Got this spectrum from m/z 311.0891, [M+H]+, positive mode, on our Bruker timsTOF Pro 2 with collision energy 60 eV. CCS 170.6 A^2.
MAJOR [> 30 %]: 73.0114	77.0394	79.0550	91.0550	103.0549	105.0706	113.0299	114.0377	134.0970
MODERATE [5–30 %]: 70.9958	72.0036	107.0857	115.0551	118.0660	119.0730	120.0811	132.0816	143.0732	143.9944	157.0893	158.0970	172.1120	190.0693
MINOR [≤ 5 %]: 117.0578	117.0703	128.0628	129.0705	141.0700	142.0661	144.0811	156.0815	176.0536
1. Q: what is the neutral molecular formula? C14H18N2O2S2
2. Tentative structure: Cc1cc(C)cc(N(C)S(=O)(=O)c2sc(C)nc2C)c1
